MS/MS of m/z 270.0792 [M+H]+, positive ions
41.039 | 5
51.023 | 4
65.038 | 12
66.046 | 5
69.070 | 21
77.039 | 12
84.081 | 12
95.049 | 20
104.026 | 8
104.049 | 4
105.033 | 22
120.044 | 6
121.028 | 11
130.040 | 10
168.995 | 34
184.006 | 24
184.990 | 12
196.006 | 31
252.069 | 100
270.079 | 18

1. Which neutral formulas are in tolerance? C10H17F2NOS2 (-0.1 ppm), C12H15NO4S (-0.9 ppm), C13H8FN5O (+2.4 ppm), C11H13FN3O2P (-3.8 ppm); 10 CHNOPSFCl formulas within 5 ppm
2. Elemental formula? C12H15NO4S
3. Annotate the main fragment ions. 252.069 C12H14NO3S+; 196.006 C8H6NO3S+; 168.995 C7H5O3S+
4. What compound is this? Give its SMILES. O=C(O)c1ccccc1S(=O)(=O)N1CCCCC1
5. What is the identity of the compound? 2-(piperidin-1-ylsulfonyl)benzoic acid
6. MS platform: Orbitrap ID-X, MSn scans merged into one pseudo-MS2
7. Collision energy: merged NCE 15/20/40/60
